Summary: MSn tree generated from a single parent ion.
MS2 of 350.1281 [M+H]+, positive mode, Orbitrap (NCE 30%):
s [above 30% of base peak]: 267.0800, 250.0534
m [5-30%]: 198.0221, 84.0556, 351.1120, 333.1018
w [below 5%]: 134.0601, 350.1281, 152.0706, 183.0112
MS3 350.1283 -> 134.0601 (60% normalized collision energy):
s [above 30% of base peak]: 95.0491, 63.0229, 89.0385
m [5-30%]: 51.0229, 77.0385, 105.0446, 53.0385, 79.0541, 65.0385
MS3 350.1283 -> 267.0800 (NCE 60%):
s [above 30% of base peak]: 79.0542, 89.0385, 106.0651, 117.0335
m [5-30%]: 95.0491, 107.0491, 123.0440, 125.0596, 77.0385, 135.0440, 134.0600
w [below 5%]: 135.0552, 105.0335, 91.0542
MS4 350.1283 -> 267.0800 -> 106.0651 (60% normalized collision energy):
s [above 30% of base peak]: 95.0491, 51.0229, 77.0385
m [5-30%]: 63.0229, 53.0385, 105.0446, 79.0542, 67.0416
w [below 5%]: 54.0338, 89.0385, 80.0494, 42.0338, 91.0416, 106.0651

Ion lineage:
C15H20N5O3S+ -(C7H12N4O2S)-> C8H8NO+
C15H20N5O3S+ -(C3H5N3)-> C12H15N2O3S+ -(C5H7NO3S)-> C7H8N+
1. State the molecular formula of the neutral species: C15H19N5O3S
2. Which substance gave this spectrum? 2-methyl-5-{[2-(4-methyl-4H-1,2,4-triazol-3-yl)pyrrolidin-1-yl]sulfonyl}benzamide
3. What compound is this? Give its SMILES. Cc1ccc(S(=O)(=O)N2CCCC2c2nncn2C)cc1C(N)=O
